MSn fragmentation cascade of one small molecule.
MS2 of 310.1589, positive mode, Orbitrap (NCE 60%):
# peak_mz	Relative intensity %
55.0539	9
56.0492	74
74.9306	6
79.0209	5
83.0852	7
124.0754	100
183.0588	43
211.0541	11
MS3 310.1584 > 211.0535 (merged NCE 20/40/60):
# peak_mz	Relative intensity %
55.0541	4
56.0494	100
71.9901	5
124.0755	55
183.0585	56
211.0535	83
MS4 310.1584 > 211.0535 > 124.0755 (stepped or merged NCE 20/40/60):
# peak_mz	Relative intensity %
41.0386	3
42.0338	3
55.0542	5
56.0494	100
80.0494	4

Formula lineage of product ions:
C15H24N3O2S+ -(C6H13N)-> C9H11N2O2S+ -(C2HNOS)-> C7H10NO+
Adduct	[M+H]+
Formula	C15H23N3O2S
Smiles	CCc1c(C)[nH]c(SCC(=O)NC2CCCCC2)nc1=O
